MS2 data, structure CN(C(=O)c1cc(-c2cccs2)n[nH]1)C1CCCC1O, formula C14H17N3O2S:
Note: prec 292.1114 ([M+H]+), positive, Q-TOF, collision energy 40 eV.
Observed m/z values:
**strong, >30%** 177.012
**medium, 5-30%** 97.011 98.097 121.011 122.007
**weak, <5%** 149.017 179.008
Collision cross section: 168.0
